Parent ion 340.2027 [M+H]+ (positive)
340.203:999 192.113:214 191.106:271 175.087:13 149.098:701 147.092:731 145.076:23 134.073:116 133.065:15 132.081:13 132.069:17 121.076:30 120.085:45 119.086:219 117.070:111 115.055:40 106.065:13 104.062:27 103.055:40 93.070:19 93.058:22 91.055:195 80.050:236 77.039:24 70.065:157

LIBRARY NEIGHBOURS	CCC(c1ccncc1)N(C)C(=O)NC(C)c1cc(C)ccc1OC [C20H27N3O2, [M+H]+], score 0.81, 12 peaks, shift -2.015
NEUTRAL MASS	339.1947
CANDIDATE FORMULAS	C15H28F3N3S (-0.5 ppm), C20H25N3O2 (+2.2 ppm), C10H29N9S2 (-9.8 ppm); 29 CHNOPSFCl formulas within 10 ppm
FORMULA	C20H25N3O2
NAME	N-[1-(2-methoxy-5-methylphenyl)ethyl]-2-(pyridin-4-yl)pyrrolidine-1-carboxamide
SMILES	COc1ccc(C)cc1C(C)NC(=O)N1CCCC1c1ccncc1
INSTRUMENT	Bruker timsTOF Pro 2
COLLISION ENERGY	20/40/60 eV combined
CCS	185.3
